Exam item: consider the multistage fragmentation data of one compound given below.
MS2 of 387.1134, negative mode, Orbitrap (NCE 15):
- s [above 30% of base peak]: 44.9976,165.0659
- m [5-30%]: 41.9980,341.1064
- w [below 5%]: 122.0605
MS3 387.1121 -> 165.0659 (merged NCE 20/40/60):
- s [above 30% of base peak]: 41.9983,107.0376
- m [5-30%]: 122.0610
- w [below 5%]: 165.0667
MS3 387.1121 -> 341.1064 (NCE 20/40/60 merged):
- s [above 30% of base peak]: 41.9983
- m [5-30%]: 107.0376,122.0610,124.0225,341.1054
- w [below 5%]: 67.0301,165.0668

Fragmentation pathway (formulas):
C18H19N4O4S- -(C10H10N2O2S)-> C8H9N2O2-
C18H19N4O4S- -(CH2O2)-> C17H17N4O2S-
1. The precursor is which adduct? [M+HCOO]-
2. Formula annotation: C17H18N4O2S
3. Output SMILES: c1ccnn1C(CNC(=O)Nc1ccccc1OC)c1cccs1
